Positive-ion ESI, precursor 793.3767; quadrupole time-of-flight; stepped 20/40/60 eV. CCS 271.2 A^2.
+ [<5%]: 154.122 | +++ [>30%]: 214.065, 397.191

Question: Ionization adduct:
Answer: [2M+H]+
Question: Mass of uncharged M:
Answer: 396.1831
Question: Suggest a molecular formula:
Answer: C18H28N4O4S
Question: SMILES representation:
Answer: C1N(C(=O)C2c3cnn(C)c3CCN2S(C)(=O)=O)CCOCC12CCCC2
